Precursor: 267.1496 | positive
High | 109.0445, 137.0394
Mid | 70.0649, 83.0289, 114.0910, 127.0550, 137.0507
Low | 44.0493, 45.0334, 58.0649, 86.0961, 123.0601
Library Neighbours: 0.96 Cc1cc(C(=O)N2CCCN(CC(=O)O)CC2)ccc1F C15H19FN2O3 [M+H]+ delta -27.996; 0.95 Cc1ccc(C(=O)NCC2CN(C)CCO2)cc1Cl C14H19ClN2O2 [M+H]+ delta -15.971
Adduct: [M+H]+
Formula: C14H19FN2O2
Fragments: 137.0394 C8H6FO+; 114.0910 C6H12NO+; 109.0445 C7H6F+; 86.0961 C5H12N+; 70.0649 C4H8N+; 58.0649 C3H8N+
Diagnostic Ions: 109.0445 = fluorobenzyl
Groups: amide; tertiary amine; benzene ring; morpholine; aryl fluoride
Smiles: Fc1ccc(C(=O)NCC2CN(C)CCO2)cc1C
Instrument: Orbitrap ID-X
Collision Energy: 60% (normalized)
